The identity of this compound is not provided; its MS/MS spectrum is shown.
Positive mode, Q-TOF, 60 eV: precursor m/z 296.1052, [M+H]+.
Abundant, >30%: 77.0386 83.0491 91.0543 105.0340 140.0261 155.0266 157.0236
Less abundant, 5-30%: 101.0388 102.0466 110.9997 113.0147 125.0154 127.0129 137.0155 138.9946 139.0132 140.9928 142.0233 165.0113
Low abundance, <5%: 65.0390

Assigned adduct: [M+H]+. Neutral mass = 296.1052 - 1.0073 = 295.0979 Da.
Of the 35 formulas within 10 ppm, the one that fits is C15H18ClNO3 (+1.4 ppm, RDBE 7).
Top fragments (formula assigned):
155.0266 C8H8ClO+, loss of C7H11NO2
140.0261 C7H7ClN+, loss of C8H12O3
137.0155 C8H6Cl+, loss of C7H13NO3
105.0340 C7H5O+, loss of C8H14ClNO2
102.0466 C8H6+, loss of C7H13ClNO3
101.0388 C8H5+, loss of C7H14ClNO3
91.0543 C7H7+, loss of C8H12ClNO3; benzyl/tropylium
83.0491 C5H7O+, loss of C10H12ClNO2
77.0386 C6H5+, loss of C9H14ClNO3; phenyl
These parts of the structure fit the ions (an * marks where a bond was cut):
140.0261 *NC(*)c1ccccc1Cl
137.0155 *CC(*)c1ccccc1Cl
83.0491 *C(=O)C1CC1C
77.0386 *c1ccccc1*
Verdict: COC(=O)CC(NC(=O)C1CC1C)c1ccccc1Cl (formula C15H18ClNO3).
